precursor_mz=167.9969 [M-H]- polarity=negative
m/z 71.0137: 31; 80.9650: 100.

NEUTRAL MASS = 169.0045
FORMULA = C3H7NO5S
PRECURSOR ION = C3H6NO5S-
FRAGMENTS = 80.9650 HO3S-; 71.0137 C3H3O2-
CLASS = Organic acids and derivatives > Carboxylic acids and derivatives
SMILES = NC(CS(=O)(=O)O)C(=O)O
NAME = L-Cysteic acid
INSTRUMENT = Orbitrap ID-X
COLLISION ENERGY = NCE 60%
